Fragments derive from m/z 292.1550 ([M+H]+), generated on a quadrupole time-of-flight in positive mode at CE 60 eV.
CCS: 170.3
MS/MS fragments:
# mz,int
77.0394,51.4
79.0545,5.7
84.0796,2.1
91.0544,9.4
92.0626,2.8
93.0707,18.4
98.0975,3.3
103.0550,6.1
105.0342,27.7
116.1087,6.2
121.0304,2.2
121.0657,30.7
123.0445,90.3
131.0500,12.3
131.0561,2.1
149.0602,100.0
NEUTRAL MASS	291.1471
PRECURSOR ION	C16H22NO4+
FRAGMENTS	149.0602 C9H9O2+, 123.0445 C7H7O2+, 121.0657 C8H9O+, 105.0342 C7H5O+, 77.0394 C6H5+
DIAGNOSTIC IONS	91.0544 = benzyl/tropylium, 77.0394 = phenyl
FORMULA	C16H21NO4
SMILES	O=C(Cc1ccc2c(c1)OCCO2)N1CCC(CO)CC1
NAME	2-(2,3-dihydro-1,4-benzodioxin-6-yl)-1-[4-(hydroxymethyl)piperidin-1-yl]ethan-1-one
